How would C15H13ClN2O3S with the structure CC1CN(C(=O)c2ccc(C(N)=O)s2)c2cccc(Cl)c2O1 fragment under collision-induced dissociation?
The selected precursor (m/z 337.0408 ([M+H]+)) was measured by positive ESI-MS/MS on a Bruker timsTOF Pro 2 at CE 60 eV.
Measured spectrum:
82.9953 (14)(C4H3S+)  110.9903 (100)(C5H3OS+)  153.9964 (17)(C6H4NO2S+)
